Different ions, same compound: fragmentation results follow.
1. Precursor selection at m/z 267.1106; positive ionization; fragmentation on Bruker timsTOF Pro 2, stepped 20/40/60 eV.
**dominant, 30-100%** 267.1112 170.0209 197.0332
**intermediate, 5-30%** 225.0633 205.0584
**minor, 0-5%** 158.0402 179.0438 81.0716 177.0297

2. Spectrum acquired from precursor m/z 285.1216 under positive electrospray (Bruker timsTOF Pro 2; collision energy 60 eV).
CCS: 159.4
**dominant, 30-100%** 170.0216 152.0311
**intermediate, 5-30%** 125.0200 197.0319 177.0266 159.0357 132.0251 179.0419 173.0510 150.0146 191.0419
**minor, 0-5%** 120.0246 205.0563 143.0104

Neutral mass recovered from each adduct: 284.1139 from 267.1106 as [M+H-H2O]+; 284.1143 from 285.1216 as [M+H]+.
Empirical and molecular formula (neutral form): C14H15F3N2O. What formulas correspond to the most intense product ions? from the [M+H-H2O]+ precursor, 225.0633 C11H8F3N2+, 205.0584 C11H7F2N2+, 197.0332 C9H4F3N2+, 170.0209 C8H3F3N+. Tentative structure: c1(C(F)(F)F)ccc(C#N)cc1N1CCC(C)C(O)C1.
